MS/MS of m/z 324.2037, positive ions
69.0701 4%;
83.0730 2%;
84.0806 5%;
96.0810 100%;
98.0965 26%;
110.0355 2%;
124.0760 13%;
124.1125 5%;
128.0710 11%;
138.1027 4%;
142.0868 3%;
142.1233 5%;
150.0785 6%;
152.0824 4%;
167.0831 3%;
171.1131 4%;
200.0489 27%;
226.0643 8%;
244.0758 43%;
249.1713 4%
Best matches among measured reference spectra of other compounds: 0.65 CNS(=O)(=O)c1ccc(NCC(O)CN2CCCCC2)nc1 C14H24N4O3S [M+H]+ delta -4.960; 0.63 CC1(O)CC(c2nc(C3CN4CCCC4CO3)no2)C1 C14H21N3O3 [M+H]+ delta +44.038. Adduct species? [M+H]+. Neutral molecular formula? C15H25N5O3. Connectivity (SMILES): N1(CC(=O)N=c2cc[nH]n2CCC)CCC(C)(NCC(=O)O)C1. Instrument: Bruker timsTOF Pro 2. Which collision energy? 40 eV. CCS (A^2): 180.5.
